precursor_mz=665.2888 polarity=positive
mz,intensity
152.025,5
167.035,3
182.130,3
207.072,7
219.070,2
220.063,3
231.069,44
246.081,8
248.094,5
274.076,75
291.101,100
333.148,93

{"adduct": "[2M+H]+", "formula": "C17H21ClN4O", "precursor_ion": "C34H43Cl2N8O2+", "fragments": "333.148 C17H22ClN4O+, 291.101 C14H16ClN4O+, 182.130 C9H16N3O+, 152.025 C8H7ClN+", "smiles": "CC(C)N1C(=O)NC2CN(Cc3ccc(Cl)cc3C#N)CCC21", "instrument": "Bruker timsTOF Pro 2", "collision_energy": "60 eV", "ccs": "254.1"}
